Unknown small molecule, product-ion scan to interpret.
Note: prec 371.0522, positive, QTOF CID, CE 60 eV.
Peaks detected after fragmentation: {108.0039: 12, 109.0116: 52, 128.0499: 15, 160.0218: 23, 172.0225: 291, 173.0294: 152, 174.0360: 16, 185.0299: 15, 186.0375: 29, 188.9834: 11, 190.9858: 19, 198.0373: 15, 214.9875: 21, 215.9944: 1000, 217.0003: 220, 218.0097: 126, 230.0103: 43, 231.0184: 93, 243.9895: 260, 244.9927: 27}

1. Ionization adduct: [M+H]+
2. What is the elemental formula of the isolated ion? C18H15N2O3S2+
3. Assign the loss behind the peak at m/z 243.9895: C6H9NO2
4. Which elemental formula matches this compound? C18H14N2O3S2
5. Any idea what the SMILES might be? O=C(O)C1C2CN(C(=O)c3ccc(-c4nc5ccccc5s4)s3)CC21
